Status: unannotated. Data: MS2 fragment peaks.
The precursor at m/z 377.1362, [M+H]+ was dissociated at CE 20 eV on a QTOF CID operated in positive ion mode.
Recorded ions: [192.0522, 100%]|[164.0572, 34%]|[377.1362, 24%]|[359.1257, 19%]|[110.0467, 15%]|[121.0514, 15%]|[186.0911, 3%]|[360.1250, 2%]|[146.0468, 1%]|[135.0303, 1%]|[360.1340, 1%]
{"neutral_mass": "376.1284", "precursor_ion": "C19H17N6O3+", "fragments": "359.1257 C19H15N6O2+, 192.0522 C7H6N5O2+, 186.0911 C12H12NO+, 164.0572 C6H6N5O+, 110.0467 C3H4N5+", "formula": "C19H16N6O3", "groups": "amide, benzene ring", "smiles": "O=C(CCc1nc(-c2nnc[nH]2)no1)Nc1ccc(Oc2ccccc2)cc1"}
